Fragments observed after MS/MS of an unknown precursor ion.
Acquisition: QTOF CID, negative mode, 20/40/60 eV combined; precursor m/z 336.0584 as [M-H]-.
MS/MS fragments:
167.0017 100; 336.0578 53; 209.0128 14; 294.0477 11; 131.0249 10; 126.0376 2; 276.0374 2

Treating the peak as [M-H]- leaves a neutral of 336.0584 + 1.0073 = 337.0657 Da.
Elemental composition C15H16ClN3O2S (+1.5 ppm, RDBE 9), picked from 95 formulas within 10 ppm.
Major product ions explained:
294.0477 C13H13ClN3OS-, loss of ketene (C2H2O)
209.0128 C9H6ClN2O2-, loss of C6H9NS
167.0017 C7H4ClN2O-, loss of C8H11NOS
131.0249 C7H3N2O-, loss of C8H12ClNOS
Bond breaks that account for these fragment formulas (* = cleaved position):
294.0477 *Nc1ccc(Cl)cc1NC(=O)c1cnc(C(C)C)s1
209.0128 *C(=O)Nc1cc(Cl)ccc1NC(C)=O
The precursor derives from N-(5-chloro-2-acetamidophenyl)-2-(propan-2-yl)-1,3-thiazole-5-carboxamide (C15H16ClN3O2S), SMILES CC(=O)Nc1ccc(Cl)cc1NC(=O)c1cnc(C(C)C)s1.
